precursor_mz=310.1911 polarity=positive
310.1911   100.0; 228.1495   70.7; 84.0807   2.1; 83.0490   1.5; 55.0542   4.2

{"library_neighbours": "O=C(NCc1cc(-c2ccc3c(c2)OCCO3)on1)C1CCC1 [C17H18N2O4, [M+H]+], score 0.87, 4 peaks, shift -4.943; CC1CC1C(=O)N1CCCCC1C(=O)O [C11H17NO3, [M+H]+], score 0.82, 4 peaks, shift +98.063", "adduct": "[M+H]+", "formula": "C19H23N3O", "name": "1-CYCLOBUTANECARBONYL-4-(1-PHENYL-1H-PYRAZOL-4-YL)PIPERIDINE", "smiles": "O=C(C1CCC1)N1CCC(c2cnn(-c3ccccc3)c2)CC1", "instrument": "Orbitrap ID-X", "collision_energy": "NCE 20"}
